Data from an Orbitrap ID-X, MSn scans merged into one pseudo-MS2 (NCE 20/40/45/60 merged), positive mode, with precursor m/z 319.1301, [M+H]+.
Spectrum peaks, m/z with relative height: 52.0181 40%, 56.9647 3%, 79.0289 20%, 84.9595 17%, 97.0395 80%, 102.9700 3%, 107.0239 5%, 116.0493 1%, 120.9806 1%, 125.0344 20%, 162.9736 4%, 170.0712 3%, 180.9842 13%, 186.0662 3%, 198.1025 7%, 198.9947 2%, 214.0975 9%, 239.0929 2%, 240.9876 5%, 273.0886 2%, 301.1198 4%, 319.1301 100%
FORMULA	C17H14N6O
FRAGMENTS	301.1198 C17H13N6+; 79.0289 C4H3N2+; 52.0181 C3H2N+
NAME	3-[3-(1-ETHYL-1H-PYRAZOL-5-YL)PHENYL]-5-(2-PYRAZINYL)-1,2,4-OXADIAZOLE
SMILES	CCn1nccc1-c1cccc(-c2noc(-c3cnccn3)n2)c1
